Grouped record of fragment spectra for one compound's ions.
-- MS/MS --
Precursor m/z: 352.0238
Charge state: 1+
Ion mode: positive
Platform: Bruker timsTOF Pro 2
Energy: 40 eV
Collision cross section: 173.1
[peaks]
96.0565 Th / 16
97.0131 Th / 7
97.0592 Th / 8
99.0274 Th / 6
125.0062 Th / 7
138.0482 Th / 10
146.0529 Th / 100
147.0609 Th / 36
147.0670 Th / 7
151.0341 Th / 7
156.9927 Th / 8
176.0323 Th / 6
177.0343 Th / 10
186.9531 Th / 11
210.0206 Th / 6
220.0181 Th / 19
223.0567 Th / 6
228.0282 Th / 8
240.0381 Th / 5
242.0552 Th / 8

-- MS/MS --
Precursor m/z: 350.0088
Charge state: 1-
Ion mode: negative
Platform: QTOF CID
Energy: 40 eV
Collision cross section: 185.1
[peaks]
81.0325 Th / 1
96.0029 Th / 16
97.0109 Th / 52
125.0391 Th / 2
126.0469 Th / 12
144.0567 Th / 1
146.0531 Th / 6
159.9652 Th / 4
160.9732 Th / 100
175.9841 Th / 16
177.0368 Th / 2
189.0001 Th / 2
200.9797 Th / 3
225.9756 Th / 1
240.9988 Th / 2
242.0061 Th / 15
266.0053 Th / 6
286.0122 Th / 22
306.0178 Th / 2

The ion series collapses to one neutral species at 351.0165 from 352.0238 as [M+H]+, 351.0161 from 350.0088 as [M-H]-.
FORMULA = C11H11F2N3O4S2
FRAGMENTS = from the [M+H]+ precursor, 146.0529 C5H6F2N3+
SMILES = Cc1sc(C(=O)O)cc1S(=O)(=O)Nc1ccn(CC(F)F)n1
